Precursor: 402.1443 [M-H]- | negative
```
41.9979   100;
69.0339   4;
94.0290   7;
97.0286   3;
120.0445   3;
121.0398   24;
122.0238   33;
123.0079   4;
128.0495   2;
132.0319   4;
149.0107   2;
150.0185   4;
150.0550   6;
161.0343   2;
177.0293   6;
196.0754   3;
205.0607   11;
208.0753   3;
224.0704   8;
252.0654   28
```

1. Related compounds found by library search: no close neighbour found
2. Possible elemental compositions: C14H29NO10S (+0.9 ppm), C13H19F2N9O4 (-3.1 ppm), C23H21N3O4 (-4.0 ppm), C18H27ClFN3O2S (+4.8 ppm); 63 CHNOPSFCl formulas within 5 ppm
3. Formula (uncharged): C23H21N3O4
4. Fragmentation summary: 252.0654 C15H10NO3-, 205.0607 C10H9N2O3-, 122.0238 C6H4NO2-, 121.0398 C6H5N2O-, 41.9979 CNO-
5. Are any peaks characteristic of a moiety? 41.9979 = cyanate
6. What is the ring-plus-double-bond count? 15
7. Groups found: amide, benzene ring, pyridine
8. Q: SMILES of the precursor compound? O=C(NC(Cc1ccccc1)C(=O)Nc1ccc2c(c1)OCCO2)c1cccnc1
9. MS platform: Orbitrap ID-X
10. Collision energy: NCE 60%
